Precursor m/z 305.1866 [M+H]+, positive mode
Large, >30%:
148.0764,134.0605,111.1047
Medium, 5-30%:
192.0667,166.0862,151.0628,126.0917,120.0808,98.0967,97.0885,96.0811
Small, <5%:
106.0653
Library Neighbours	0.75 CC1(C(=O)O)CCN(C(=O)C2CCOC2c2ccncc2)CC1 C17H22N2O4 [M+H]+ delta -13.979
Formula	C17H24N2O3
Fragments	148.0764 C9H10NO+, 134.0605 C8H8NO+, 111.1047 C7H13N+, 97.0885 C6H11N+, 96.0811 C6H10N+
Rdbe	7
Smiles	CC1CCN(C(=O)COC(=O)c2ccc(N(C)C)cc2)CC1
Instrument	Bruker timsTOF Pro 2
Collision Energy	40 eV
Ccs	188.2
